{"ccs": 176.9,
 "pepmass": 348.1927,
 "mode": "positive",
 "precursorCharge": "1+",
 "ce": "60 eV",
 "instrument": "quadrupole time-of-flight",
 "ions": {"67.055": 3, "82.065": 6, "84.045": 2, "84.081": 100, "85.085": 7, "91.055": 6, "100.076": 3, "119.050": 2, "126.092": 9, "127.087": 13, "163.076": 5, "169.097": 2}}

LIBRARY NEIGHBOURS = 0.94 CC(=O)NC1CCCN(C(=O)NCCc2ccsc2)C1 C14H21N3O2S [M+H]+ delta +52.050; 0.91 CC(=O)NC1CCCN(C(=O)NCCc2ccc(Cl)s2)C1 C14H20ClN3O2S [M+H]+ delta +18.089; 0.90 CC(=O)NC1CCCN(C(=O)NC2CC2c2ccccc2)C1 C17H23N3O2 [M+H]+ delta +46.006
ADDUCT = [M+H]+
FORMULA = C18H25N3O4
DIAGNOSTIC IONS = 91.055 = benzyl/tropylium; 84.081 = tetrahydropyridinium (piperidine type)
SMILES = CC(=O)NC1CCCN(C(=O)NCCc2ccc3c(c2)OCCO3)C1
NAME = N-[2-(2,3-dihydro-1,4-benzodioxin-6-yl)ethyl]-3-acetamidopiperidine-1-carboxamide
